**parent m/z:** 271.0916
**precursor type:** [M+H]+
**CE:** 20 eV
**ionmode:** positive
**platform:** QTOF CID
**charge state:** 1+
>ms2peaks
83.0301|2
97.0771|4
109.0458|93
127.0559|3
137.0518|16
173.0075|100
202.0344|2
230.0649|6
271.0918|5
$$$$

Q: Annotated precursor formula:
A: C12H16FN2O2S+
Q: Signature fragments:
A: 109.0458 = fluorobenzyl
Q: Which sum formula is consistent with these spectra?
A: C12H15FN2O2S
Q: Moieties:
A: nitrile; sulfonamide; benzene ring; aryl fluoride
Q: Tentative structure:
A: CCN(CCC#N)S(=O)(=O)c1ccc(C)c(F)c1
